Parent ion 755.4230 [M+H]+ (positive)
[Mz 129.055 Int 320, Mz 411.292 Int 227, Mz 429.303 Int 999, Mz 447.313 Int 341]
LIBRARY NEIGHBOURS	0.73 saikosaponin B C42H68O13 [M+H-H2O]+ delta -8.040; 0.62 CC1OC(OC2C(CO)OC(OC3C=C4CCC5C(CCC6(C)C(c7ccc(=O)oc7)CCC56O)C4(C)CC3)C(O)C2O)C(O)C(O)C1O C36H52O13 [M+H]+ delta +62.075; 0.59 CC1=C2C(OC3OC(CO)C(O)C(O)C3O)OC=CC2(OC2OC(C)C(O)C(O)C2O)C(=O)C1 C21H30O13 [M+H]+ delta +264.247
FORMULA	C39H62O14
SMILES	CC1CCC2(OC1)OC1CC3C4CC(=O)C5CC(OC6OC(CO)C(O)C(O)C6OC6OC(C)C(O)C(O)C6O)CCC5(C)C4CCC3(C)C1(O)C2C
NAME	25(R)-3
INSTRUMENT	Orbitrap ID-X
COLLISION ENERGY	NCE 20%
